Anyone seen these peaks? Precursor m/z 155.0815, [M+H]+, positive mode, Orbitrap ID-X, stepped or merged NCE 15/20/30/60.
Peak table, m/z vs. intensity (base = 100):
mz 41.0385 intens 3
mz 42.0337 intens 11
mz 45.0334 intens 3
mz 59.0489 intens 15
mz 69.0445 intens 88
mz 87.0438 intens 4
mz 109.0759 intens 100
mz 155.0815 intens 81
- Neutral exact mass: 154.0742
- Formula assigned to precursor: C7H11N2O2+
- Fragment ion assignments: 109.0759 C6H9N2+, 87.0438 C4H7O2+, 69.0445 C3H5N2+, 59.0489 C3H7O+, 45.0334 C2H5O+
- Fragment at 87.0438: C4H7O2+
- What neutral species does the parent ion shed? CH2O2 (formic acid (or H2O + CO)) to 109.0759
- State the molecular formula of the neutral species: C7H10N2O2
- Double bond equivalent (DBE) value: 4
- Which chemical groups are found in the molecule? carboxylic acid, pyrazole
- Assigned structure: CC(C)(C(=O)O)n1cccn1
